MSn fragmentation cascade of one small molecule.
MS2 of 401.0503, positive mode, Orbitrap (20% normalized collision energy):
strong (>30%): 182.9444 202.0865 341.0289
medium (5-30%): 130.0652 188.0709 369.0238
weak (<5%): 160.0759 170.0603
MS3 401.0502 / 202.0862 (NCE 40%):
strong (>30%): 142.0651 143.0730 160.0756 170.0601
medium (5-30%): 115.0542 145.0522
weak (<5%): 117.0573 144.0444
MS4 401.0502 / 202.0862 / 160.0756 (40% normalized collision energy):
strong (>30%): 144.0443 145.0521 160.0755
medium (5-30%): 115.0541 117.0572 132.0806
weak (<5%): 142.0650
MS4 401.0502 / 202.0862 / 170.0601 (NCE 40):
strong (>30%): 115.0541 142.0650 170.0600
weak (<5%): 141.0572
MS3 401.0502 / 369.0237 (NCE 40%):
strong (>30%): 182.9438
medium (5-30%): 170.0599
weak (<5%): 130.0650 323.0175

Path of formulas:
C19H18BrN2O3+, minus C7H6BrNO gives C12H12NO2+, minus C2H2O gives C10H10NO+
C19H18BrN2O3+, minus C7H6BrNO gives C12H12NO2+, minus CH4O gives C11H8NO+
C19H18BrN2O3+, minus CH4O gives C18H14BrN2O2+
{"adduct": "[M+H]+", "formula": "C19H17BrN2O3", "smiles": "COC(=O)C(Cc1c[nH]c2ccccc12)NC(=O)c1ccc(Br)cc1"}
